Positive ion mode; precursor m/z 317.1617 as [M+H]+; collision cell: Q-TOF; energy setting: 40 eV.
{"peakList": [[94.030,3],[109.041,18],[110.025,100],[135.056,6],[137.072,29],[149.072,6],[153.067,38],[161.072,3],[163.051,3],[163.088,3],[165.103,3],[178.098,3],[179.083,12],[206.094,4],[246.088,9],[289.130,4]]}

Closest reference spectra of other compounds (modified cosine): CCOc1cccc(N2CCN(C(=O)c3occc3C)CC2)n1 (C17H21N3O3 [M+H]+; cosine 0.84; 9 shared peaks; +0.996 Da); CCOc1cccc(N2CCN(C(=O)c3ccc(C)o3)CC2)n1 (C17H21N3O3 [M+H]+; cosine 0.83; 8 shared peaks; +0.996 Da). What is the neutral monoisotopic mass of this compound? 316.1535. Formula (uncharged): C16H20N4O3. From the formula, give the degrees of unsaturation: 9. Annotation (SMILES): CCOc1cccc(N2CCN(C(=O)c3ncoc3C)CC2)n1.
